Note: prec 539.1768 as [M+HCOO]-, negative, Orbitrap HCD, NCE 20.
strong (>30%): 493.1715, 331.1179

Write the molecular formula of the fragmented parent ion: C25H31O13-. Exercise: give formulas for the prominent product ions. 493.1715 C24H29O11-; 331.1179 C18H19O6-. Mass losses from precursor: CH2O2 (formic acid from the adduct) to 493.1715. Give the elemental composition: C24H30O11. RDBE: 10. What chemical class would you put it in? Lipids and lipid-like molecules > Prenol lipids. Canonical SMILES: CC1C(=O)CC2C(C(=O)OCCc3ccc(O)cc3)=COC(OC3OC(CO)C(O)C(O)C3O)C12. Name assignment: Syringopicroside. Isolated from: Syringa reticulata.
